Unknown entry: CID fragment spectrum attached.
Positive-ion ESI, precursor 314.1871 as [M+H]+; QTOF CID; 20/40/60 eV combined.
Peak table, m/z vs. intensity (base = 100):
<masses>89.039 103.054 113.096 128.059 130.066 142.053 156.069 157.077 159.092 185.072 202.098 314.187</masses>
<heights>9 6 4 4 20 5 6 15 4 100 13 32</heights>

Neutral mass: 313.1790. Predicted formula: C18H23N3O2. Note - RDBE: 9. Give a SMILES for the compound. Cc1cc(C(=O)NCC2(C)CCCCO2)ccc1-n1cccn1.
